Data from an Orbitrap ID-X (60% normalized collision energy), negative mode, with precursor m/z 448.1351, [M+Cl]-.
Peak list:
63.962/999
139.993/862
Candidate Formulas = C23H27NO4S (-0.9 ppm), C17H28N5O3PS (+1.6 ppm), C14H26F6N3O2P (-2.4 ppm), C15H26ClF2N5O4 (+3.8 ppm), C16H32NO7PS (+4.8 ppm); 67 CHNOPSFCl formulas within 5 ppm
Formula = C23H27NO4S
Smiles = CC1(CNC(=O)c2cccc(S(=O)(=O)Cc3ccccc3)c2)CCOC1C1CC1
